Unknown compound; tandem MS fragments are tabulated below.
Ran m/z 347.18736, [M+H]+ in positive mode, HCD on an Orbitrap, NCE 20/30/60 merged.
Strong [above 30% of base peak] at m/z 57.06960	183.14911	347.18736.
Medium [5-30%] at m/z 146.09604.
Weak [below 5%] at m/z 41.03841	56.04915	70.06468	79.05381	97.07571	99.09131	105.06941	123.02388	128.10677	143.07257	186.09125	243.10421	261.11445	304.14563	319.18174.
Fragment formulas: 261.11445 C13H14FN4O+, 183.14911 C10H19N2O+, 128.10677 C7H14NO+, 99.09131 C5H11N2+, 97.07571 C5H9N2+, 57.06960 C4H9+. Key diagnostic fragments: 57.06960 = butyl cation. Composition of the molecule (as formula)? C18H23FN4O2. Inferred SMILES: CC(C)(C)C(=O)N1CCN(Cc2noc(-c3ccc(F)cc3)n2)CC1.
